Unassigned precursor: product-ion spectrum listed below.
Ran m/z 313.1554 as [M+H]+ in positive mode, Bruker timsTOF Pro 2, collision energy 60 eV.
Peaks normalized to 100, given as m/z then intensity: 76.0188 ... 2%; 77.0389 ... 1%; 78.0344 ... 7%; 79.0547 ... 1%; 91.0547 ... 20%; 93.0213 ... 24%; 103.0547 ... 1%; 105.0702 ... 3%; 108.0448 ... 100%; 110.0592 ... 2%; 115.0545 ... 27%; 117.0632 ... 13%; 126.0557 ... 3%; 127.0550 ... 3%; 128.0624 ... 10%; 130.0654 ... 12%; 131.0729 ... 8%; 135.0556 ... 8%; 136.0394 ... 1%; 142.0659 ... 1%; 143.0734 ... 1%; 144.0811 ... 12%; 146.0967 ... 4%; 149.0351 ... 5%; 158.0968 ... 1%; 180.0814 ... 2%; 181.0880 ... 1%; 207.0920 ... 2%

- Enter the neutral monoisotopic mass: 312.1474
- Calculated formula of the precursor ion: C18H21N2O3+
- Which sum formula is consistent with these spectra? C18H20N2O3
- Double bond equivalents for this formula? 10
- What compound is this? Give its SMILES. COc1ccnc(C(=O)N2CCOC(C)(c3ccccc3)C2)c1
- Name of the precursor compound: 4-(4-methoxypyridine-2-carbonyl)-2-methyl-2-phenylmorpholine
